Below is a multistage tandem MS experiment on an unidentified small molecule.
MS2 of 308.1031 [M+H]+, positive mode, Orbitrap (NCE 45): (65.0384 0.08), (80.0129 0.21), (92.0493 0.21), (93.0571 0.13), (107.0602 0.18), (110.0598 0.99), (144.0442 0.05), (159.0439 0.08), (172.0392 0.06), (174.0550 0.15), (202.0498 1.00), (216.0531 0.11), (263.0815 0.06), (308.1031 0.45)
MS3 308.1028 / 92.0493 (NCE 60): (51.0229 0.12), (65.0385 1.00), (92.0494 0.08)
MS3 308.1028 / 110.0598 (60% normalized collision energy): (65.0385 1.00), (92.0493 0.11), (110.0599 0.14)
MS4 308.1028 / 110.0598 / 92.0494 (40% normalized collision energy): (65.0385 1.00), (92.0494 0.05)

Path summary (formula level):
C17H14N3O3+, minus C11H8N2O3 gives C6H6N+
Question: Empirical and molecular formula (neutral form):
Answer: C17H13N3O3
Question: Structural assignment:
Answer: C(c1cccnc1)n1nc(-c2ccc3c(c2)OCO3)ccc1=O
